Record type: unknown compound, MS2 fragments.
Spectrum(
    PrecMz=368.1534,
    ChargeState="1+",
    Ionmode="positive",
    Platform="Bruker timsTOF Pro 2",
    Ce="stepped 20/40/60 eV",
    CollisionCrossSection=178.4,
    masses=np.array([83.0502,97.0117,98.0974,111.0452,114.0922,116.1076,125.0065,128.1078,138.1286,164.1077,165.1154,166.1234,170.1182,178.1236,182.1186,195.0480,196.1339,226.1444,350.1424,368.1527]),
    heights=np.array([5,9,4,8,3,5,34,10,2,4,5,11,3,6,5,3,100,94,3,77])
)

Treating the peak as [M+H]+ leaves a neutral of 368.1534 - 1.0073 = 367.1461 Da.
Taking C18H25NO5S from the 73 candidates at 10 ppm (+2.1 ppm error, RDBE 7).
Assigned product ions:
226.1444 C12H20NO3+, loss of C6H6O2S
196.1339 C11H18NO2+, loss of C7H8O3S
166.1234 C10H16NO+, loss of C8H10O4S
128.1078 C7H14NO+, loss of C11H12O4S
125.0065 C6H5OS+, loss of C12H21NO4
111.0452 C6H7O2+, loss of C12H19NO3S
97.0117 C5H5S+, loss of C13H21NO5
Substructure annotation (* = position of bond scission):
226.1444 *C1(C(=O)N2CCCC(CO)C2)CCOCC1
196.1339 *C1CCCN(C(=O)C2(*)CCOCC2)C1
128.1078 *CC1CCCN(C(*)=O)C1
111.0452 *C(=O)C1(*)CCOCC1
So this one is {1-[4-(benzenesulfonyl)oxane-4-carbonyl]piperidin-3-yl}methanol, C18H25NO5S, with SMILES O=C(N1CCCC(CO)C1)C1(S(=O)(=O)c2ccccc2)CCOCC1.
